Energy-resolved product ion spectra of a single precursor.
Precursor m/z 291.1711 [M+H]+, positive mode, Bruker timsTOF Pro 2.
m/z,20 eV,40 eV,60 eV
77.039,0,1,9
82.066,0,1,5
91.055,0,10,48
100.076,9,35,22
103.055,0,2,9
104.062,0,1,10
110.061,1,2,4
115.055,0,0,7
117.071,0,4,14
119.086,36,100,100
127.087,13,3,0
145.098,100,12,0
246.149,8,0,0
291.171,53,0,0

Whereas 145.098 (C6H13N2O2+) is the most intense fragment under gentle conditions, 119.086 (C9H11+) prevails under harsh ones.
Fragments	145.098 C6H13N2O2+, 127.087 C6H11N2O+, 119.086 C9H11+, 117.071 C9H9+, 104.062 C8H8+, 100.076 C5H10NO+, 91.055 C7H7+
Formula	C16H22N2O3
Smiles	Cc1cccc(C)c1CC(=O)N1CCCC(O)(C(N)=O)C1
Name	1-[2-(2,6-dimethylphenyl)acetyl]-3-hydroxypiperidine-3-carboxamide
